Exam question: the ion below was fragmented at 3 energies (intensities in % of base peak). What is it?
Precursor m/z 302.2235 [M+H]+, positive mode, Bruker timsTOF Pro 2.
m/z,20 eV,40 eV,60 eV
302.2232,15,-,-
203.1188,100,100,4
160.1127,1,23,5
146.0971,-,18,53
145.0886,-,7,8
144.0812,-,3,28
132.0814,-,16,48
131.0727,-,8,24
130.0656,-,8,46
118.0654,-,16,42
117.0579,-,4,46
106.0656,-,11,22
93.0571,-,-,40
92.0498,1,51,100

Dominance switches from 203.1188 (C12H15N2O+) to 92.0498 (C6H6N+) across the collision energy range.
{"formula": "C18H27N3O", "smiles": "C1CCC(N(C)C(=O)N2CCC(Cc3cccnc3)CC2)C1"}
